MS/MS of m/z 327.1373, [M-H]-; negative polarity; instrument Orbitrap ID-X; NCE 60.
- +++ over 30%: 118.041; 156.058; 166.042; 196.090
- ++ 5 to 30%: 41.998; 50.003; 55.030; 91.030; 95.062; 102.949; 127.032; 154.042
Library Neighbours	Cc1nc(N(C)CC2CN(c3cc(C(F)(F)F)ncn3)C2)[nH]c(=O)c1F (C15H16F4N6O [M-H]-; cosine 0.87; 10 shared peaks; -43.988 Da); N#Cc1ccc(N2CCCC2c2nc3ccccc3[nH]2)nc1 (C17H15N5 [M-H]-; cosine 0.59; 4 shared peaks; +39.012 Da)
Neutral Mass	328.1448
Formula	C16H17FN6O
Diagnostic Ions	41.998 = cyanate
Smiles	Cc1nc(N(C)CC2CN(c3ccc(C#N)cn3)C2)[nH]c(=O)c1F
